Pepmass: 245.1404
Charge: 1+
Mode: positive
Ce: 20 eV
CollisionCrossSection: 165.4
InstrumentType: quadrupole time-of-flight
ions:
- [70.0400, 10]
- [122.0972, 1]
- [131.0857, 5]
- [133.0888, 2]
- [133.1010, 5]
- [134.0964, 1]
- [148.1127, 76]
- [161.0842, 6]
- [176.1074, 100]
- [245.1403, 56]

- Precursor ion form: [M+H]+
- MONOISOTOPIC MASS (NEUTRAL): 244.1324
- Which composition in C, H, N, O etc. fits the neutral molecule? C13H16N4O
- PRECURSOR_FORMULA: C13H17N4O+
- MS2 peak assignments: 176.1074 C11H14NO+; 148.1127 C10H14N+; 70.0400 C2H4N3+
- What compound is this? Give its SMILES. Cc1cc(C)cc(NC(=O)C(C)n2cncn2)c1
